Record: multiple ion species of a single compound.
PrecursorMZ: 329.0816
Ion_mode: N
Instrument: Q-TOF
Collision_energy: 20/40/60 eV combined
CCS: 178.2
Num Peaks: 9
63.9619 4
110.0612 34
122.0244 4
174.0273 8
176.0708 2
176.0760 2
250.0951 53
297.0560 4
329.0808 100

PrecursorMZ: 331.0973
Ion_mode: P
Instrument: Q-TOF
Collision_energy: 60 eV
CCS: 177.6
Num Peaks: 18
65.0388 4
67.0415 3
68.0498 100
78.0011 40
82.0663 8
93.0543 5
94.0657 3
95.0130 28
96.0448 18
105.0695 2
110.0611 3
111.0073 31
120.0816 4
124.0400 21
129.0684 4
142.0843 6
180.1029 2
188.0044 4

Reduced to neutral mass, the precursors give 330.0889 from 329.0816 as [M-H]-; 330.0900 from 331.0973 as [M+H]+.
- What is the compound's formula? C13H18N2O6S
- Fragment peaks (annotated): from the [M-H]- precursor, 297.0560 C12H13N2O5S-, 122.0244 C6H4NO2-, 110.0612 C6H8NO-, 63.9619 O2S-
- Structure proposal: CNS(=O)(=O)c1ccc(C(=O)N2CC(C)C(C(=O)OC)C2)o1
